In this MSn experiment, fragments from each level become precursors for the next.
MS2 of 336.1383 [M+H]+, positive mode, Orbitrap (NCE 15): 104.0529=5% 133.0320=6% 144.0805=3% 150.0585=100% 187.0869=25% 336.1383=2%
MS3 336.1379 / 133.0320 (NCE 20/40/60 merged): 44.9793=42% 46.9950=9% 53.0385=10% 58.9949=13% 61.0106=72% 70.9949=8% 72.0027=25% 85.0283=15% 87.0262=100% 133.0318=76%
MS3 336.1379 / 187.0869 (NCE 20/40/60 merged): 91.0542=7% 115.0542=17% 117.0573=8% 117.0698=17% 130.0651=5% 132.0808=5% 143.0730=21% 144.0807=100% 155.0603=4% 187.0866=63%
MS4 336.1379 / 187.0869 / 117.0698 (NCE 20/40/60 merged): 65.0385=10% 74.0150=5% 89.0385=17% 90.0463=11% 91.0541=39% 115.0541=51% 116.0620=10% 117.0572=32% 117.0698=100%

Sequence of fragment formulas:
C16H22N3O3S+, minus C11H13N3O gives C5H9O2S+
C16H22N3O3S+, minus C5H11NO2S gives C11H11N2O+
1. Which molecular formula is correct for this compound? C16H21N3O3S
2. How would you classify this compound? Organic acids and derivatives > Carboxylic acids and derivatives
3. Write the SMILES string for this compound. CSCCC(NC(=O)NCCc1c[nH]c2ccccc12)C(=O)O
